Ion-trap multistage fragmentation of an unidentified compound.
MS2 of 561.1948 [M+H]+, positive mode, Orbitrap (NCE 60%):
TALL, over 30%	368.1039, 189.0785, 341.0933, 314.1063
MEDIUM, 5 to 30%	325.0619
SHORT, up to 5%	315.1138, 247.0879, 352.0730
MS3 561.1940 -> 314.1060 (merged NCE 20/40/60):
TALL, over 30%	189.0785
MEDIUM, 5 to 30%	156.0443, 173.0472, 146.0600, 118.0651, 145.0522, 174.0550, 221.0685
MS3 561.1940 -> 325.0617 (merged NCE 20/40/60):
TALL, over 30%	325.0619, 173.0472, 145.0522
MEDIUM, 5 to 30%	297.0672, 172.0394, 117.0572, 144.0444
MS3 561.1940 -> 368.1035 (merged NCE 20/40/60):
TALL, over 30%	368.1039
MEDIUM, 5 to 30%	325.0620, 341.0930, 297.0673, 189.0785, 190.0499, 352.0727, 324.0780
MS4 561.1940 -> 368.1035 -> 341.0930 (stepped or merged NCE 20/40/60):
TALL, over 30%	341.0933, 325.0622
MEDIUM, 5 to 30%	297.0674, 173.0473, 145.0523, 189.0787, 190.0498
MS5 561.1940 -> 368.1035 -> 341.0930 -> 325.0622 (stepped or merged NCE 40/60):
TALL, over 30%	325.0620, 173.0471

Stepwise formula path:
C30H27F2N4O5+ -(C13H12FN2O2)-> C17H15FN2O3+
C30H27F2N4O5+ -(C13H17FN2O)-> C17H10FN2O4+
formula: C30H26F2N4O5
smiles: CCOc1cn(-c2ccc(F)cc2C)nc1C(=O)Nc1ccc(Oc2ccnc3cc(OC)c(OC)cc23)c(F)c1
